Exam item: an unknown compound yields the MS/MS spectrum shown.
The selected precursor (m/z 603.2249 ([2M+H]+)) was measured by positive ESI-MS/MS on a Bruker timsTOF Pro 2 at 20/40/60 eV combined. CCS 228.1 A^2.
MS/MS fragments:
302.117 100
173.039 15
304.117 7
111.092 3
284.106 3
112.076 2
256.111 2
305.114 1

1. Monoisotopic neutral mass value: 301.1096
2. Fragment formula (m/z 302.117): C12H20N3O4S+
3. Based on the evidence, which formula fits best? C12H19N3O4S
4. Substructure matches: carboxylic acid, sulfonamide, pyrrolidine, pyrazole
5. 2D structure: Cc1nn(C)c(C)c1S(=O)(=O)N1CC(C)C(C(=O)O)C1
